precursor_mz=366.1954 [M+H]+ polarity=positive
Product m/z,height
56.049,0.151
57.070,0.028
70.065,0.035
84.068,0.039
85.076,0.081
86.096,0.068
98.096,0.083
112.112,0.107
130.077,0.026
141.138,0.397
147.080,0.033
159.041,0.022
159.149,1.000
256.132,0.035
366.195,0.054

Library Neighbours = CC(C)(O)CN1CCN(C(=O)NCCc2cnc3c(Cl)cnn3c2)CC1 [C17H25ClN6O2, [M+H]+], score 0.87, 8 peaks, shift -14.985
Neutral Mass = 365.1870
Formula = C19H28ClN3O2
Fragments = 159.149 C8H19N2O+, 141.138 C8H17N2+, 112.112 C7H14N+, 98.096 C6H12N+, 56.049 C3H6N+
Smiles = CC(C)(O)CN1CCN(C(=O)NC2CC(c3ccc(Cl)cc3)C2)CC1
Instrument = Orbitrap ID-X
Collision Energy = stepped or merged NCE 15/20/30/60
